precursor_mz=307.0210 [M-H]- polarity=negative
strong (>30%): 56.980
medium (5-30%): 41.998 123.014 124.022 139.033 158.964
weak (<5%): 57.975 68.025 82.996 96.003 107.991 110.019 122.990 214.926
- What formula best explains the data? C13H12N2O3S2
- Substructure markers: 41.998 = cyanate
- Give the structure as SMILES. CC(=NNC(=O)Cc1cccs1)c1ccc(C(=O)O)s1
- Known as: 5-[N-(2-thienylacetyl)ethanehydrazonoyl]-2-thiophenecarboxylic acid
- Instrument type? Orbitrap ID-X
- Collision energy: NCE 60
